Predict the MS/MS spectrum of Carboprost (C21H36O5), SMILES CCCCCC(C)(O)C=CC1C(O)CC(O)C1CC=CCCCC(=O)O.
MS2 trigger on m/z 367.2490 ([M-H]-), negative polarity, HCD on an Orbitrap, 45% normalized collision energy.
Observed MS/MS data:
- intense: 59.0134 [C2H3O2-]	83.0497 [C5H7O-]	111.0810 [C7H11O-]	165.1277 [C11H17O-]	171.1022 [C9H15O3-]	181.1229 [C11H17O2-]
